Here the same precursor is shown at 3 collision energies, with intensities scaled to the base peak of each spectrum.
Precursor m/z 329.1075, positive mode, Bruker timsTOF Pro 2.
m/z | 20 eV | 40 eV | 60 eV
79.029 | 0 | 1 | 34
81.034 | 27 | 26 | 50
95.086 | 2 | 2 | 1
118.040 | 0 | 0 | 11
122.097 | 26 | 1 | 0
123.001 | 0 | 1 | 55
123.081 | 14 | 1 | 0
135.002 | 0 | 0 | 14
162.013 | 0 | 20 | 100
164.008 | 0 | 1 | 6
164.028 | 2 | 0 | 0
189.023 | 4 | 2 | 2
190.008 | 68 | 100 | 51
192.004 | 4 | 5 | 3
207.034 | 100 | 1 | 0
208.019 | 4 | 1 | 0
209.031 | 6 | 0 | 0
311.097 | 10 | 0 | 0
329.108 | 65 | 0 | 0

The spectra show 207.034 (C8H7N4OS+) as the strongest signal at low energy, with 162.013 (C7H4N3S+) taking its place at high energy.
ADDUCT: [M+H]+
FRAGMENTS: 207.034 C8H7N4OS+, 190.008 C8H4N3OS+, 162.013 C7H4N3S+, 135.002 C6H3N2S+, 123.081 C8H11O+, 123.001 C5H3N2S+, 122.097 C8H12N+, 81.034 C5H5O+
FORMULA: C16H16N4O2S
SMILES: CC(CCc1ccco1)NC(=O)c1csc(-c2ncccn2)n1
